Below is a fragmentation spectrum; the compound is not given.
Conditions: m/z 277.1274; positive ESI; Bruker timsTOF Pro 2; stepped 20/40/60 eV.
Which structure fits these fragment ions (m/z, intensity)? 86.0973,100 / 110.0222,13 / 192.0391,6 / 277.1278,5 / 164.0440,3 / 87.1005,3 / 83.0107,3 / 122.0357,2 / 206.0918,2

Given [M+H]+, one obtains M = 277.1274 - 1.0073 = 276.1201 Da.
Formula: C11H15F3N4O, +1.2 ppm, RDBE 5 (one of 19 candidates at 10 ppm).
Assign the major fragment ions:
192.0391 C6H5F3N3O+, loss of C5H11N
164.0440 C5H5F3N3+, loss of C6H11NO
86.0973 C5H12N+, loss of C6H4F3N3O
Conclusion: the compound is FC(F)(F)Cn1cc(NC(=O)N(CC)C2CC2)cn1, formula C11H15F3N4O.
